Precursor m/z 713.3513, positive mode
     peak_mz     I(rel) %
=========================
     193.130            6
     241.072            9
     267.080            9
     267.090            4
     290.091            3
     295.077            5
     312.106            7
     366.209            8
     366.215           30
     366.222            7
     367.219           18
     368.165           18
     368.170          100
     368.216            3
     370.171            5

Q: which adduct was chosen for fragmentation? [2M+Na]+. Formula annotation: C17H23N5O3. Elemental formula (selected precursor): C34H46N10NaO6+. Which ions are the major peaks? 368.170 C17H23N5NaO3+, 241.072 C12H9N4O2+. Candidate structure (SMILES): CC1NC(C(=O)NCC(=O)NC(C)(C)C)=NN(c2ccccc2)C1=O. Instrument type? Bruker timsTOF Pro 2. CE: 60 eV. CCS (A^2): 257.5.
